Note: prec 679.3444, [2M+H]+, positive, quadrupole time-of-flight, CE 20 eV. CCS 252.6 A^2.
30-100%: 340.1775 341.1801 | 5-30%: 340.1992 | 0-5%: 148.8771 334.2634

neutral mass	339.1695
formula	C18H21N5O2
